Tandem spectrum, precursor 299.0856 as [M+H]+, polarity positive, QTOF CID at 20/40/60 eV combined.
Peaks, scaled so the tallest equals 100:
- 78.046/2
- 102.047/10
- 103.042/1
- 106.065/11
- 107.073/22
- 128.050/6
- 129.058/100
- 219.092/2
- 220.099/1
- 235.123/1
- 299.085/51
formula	C16H14N2O2S
smiles	Cc1ccccc1NS(=O)(=O)c1cccc2ncccc12
